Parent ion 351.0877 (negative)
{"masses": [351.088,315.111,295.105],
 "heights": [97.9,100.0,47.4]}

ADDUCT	[M+Cl]-
FORMULA	C13H18F2N4OS
NEUTRAL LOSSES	ClH (hydrogen chloride) to 315.111
NAME	4,4-Difluoro-N-[1-(5-methyl-1,3,4-thiadiazol-2-yl)azetidin-3-yl]cyclohexane-1-carboxamide
SMILES	Cc1nnc(N2CC(NC(=O)C3CCC(F)(F)CC3)C2)s1
INSTRUMENT	Orbitrap ID-X
COLLISION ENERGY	NCE 20%
